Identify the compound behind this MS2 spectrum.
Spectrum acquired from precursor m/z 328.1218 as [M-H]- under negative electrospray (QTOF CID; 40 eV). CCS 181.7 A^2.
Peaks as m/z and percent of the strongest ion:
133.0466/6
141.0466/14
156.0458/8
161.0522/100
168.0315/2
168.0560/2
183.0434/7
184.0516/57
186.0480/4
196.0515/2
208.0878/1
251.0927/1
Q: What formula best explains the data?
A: C16H16FN5O2
Q: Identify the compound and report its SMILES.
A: Cc1noc(CCCNC(=O)c2c[nH]nc2-c2ccccc2F)n1
